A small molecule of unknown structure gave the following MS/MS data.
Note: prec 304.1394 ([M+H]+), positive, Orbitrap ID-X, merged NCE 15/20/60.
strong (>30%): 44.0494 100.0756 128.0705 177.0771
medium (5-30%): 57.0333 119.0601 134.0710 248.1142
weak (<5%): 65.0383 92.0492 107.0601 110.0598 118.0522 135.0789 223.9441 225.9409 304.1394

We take [M+H]+, so the intact neutral weighs 304.1394 - 1.0073 = 303.1321 Da.
The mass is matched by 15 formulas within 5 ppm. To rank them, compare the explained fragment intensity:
C14H17N5O3 -3.4 ppm, 99%
C12H16F3N5O +4.7 ppm, 79%
C9H17F4N5O2 +0.9 ppm, 57%
Alternative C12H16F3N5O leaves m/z 128.0705 unexplained; C14H17N5O3 annotates it as C6H10NO2+.
The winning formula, C14H17N5O3, shows a -3.4 ppm deviation and RDBE 9.
Annotated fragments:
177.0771 C8H9N4O+, loss of C6H9NO2
134.0710 C7H8N3+, loss of C7H10N2O3
128.0705 C6H10NO2+, loss of C8H8N4O
100.0756 C5H10NO+, loss of C9H8N4O2
44.0494 C2H6N+, loss of C12H12N4O3
It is N-[3-(5-oxo-4,5-dihydro-1H-1,2,4-triazol-3-yl)phenyl]-2-propanamidopropanamide, C14H17N5O3; SMILES string CCC(=O)NC(C)C(=O)Nc1cccc(-c2n[nH]c(=O)[nH]2)c1.
